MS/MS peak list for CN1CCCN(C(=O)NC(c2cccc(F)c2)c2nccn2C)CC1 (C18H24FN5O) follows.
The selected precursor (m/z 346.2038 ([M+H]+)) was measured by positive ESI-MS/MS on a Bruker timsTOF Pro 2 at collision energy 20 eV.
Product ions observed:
115.123 74 C6H15N2+
189.082 6 C11H10FN2+
232.088 100 C12H11FN3O+
346.205 3 C18H25FN5O+
CCS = 178.1
